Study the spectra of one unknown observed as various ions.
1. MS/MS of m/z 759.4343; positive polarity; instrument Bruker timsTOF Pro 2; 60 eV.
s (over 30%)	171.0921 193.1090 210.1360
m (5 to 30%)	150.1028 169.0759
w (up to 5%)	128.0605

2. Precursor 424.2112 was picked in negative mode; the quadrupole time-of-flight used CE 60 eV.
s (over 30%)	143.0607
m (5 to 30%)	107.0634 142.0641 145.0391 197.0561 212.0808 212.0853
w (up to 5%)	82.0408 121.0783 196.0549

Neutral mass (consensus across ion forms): 379.2135 from 759.4343 as [2M+H]+; 379.2130 from 424.2112 as [M+HCOO]-
Question: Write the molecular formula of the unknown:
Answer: C20H25N7O
Question: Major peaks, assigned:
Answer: from the [M+HCOO]- precursor, 143.0607 C9H7N2-; 121.0783 C7H9N2-; 107.0634 C6H7N2-; 82.0408 C3H4N3-
Question: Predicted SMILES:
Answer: CC(NC(=O)N1CCC(c2nncn2C)CC1)c1ccc(-n2cccn2)cc1
